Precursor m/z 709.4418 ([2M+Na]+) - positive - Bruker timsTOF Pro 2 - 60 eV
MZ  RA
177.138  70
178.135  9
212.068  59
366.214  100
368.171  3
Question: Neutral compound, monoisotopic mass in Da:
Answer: 343.2260
Question: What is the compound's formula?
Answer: C20H29N3O2
Question: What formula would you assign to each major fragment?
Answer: 366.214 C20H29N3NaO2+; 212.068 C11H11NNaO2+; 178.135 C10H16N3+; 177.138 C11H17N2+
Question: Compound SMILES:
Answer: CN1CCC2C(CCCN2C(=O)NCC2CCOc3ccccc32)C1
